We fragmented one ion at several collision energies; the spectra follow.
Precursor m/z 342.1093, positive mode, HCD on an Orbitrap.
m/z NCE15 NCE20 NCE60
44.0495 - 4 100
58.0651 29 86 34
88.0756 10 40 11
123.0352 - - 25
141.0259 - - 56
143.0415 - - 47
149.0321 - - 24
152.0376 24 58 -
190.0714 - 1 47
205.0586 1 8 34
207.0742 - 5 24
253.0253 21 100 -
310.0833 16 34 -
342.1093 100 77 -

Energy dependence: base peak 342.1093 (C12H19F3N3O3S+) at low CE -> 44.0495 (C2H6N+) at high CE.
How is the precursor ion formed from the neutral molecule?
[M+H]+
Exercise: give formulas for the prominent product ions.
310.0833 C11H15F3N3O2S+, 253.0253 C8H8F3N2O2S+, 152.0376 C4H10NO3S+, 143.0415 C6H5F2N2+, 141.0259 C6H3F2N2+, 88.0756 C4H10NO+, 58.0651 C3H8N+, 44.0495 C2H6N+
Provide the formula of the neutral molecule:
C12H18F3N3O3S
Structure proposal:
CCNc1ncc(S(=O)(=O)N(C)CCOC)cc1C(F)(F)F
